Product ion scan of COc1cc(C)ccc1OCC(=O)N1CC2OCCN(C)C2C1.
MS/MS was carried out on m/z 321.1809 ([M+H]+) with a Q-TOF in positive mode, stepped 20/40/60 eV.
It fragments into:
Product m/z	int	assignment
80.050	11	C5H6N+
112.076	69	C6H10NO+
136.052	30	C8H8O2+
141.102	12	C7H13N2O+
143.118	17	C7H15N2O+
151.076	17	C9H11O2+
303.171	10	C17H23N2O3+
321.181	100	C17H25N2O4+
CCS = 175.8
